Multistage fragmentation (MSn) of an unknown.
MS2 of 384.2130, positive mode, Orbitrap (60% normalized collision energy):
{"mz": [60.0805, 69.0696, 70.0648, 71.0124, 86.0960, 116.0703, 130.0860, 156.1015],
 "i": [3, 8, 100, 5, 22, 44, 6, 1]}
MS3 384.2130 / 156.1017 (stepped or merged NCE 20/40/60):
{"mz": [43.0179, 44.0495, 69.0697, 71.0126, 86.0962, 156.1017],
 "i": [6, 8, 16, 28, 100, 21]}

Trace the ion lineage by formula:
C18H30N3O6+, minus C10H16N2O4 gives C8H14NO2+
Q: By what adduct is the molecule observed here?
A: [M+H]+
Q: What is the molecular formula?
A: C18H29N3O6
Q: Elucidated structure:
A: CCCNC(=O)C1OC1C(=O)NC(C(=O)N1CCCC1C(=O)O)C(C)CC
